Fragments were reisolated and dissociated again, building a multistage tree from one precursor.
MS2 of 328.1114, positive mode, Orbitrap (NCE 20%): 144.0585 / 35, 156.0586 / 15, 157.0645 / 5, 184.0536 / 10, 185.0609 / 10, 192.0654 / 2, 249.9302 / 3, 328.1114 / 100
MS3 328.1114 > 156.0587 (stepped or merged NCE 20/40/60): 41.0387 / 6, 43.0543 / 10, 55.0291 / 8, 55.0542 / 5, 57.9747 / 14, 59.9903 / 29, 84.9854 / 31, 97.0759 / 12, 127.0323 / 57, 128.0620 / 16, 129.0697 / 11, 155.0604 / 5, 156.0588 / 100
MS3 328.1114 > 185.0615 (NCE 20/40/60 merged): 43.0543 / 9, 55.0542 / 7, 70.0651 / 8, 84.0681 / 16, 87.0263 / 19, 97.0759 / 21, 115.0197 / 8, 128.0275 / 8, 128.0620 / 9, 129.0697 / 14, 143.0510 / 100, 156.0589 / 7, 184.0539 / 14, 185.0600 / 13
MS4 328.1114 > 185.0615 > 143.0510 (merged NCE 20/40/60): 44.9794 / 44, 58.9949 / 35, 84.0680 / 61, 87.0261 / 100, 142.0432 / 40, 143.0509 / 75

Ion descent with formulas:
C17H18N3O2S+ -(C11H8O2)-> C6H10N3S+
C17H18N3O2S+ -(C10H7O)-> C7H11N3OS+ -(C2H2O)-> C5H9N3S+
Which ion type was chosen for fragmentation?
[M+H]+
Chemical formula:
C17H17N3O2S
Report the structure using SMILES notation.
CC(C)c1nnc(NC(=O)COc2ccc3ccccc3c2)s1
